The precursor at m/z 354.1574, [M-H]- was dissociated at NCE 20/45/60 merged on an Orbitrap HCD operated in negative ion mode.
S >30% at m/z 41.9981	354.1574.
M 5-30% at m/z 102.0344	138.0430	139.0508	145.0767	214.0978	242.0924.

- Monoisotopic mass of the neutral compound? 355.1644
- Looking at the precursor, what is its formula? C18H20N5O3-
- Peak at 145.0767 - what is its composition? C9H9N2-
- Which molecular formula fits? C18H21N5O3
- What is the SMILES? CN1C(=O)NC2(CCN(C(=O)c3cc(C#N)cc(N(C)C)c3)CC2)C1=O
